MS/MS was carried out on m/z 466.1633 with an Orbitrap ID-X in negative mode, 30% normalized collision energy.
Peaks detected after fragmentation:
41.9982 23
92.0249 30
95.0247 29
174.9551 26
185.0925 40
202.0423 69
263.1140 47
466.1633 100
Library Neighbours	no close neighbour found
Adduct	[M-H]-
Candidate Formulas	C22H28ClF2N5S (-3.5 ppm), C24H26ClN5O3 (-3.9 ppm), C19H26ClN7O5 (+4.7 ppm), C18H31F5NO3PS (+5.0 ppm); 122 CHNOPSFCl formulas within 5 ppm
Formula	C24H26ClN5O3
Smiles	O=C(CCCCCCNC(=O)c1cnc(N(c2ccccc2)c2ccccc2Cl)nc1)NO
Name	Citarinostat
